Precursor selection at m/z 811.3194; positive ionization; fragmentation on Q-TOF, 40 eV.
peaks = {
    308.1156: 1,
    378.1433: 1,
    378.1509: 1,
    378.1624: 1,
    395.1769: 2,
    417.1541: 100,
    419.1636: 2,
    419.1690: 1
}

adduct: [2M+Na]+
neutral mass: 394.1641
formula: C21H22N4O4
smiles: CC(=O)N1CCc2cc(C(=O)Nc3cccc(C(=O)N(C)CC(N)=O)c3)ccc21
